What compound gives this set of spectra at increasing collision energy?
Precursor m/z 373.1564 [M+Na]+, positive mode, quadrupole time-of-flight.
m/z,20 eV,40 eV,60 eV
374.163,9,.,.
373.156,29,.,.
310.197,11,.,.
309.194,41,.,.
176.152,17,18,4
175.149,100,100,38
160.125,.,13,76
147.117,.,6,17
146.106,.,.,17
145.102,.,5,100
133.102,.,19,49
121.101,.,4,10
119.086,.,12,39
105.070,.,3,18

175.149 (C13H19+) is most intense at low collision energy but is overtaken by 145.102 (C11H13+) at high collision energy.
- Assign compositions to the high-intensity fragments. 175.149 C13H19+; 160.125 C12H16+; 147.117 C11H15+; 145.102 C11H13+; 119.086 C9H11+; 105.070 C8H9+
- Elemental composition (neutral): C18H26N2O3S
- Which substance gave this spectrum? 2-{1-[(4-tert-butyl-2,6-dimethylphenyl)methanesulfonyl]ethyl}-5-methyl-1,3,4-oxadiazole
- Translate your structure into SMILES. Cc1nnc(C(C)S(=O)(=O)Cc2c(C)cc(C(C)(C)C)cc2C)o1
